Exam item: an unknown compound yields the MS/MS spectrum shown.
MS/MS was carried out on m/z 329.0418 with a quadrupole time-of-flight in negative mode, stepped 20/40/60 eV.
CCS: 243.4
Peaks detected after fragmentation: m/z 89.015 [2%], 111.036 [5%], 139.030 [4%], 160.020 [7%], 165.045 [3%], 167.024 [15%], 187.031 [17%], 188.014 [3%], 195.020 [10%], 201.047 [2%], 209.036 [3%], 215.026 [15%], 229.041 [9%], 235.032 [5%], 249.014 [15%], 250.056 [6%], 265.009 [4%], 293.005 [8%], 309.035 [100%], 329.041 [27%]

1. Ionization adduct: [M-H]-
2. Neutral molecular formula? C13H12F2N2O4S
3. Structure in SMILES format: COc1cc(F)c(S(=O)(=O)Nc2ccc(F)cn2)cc1OC
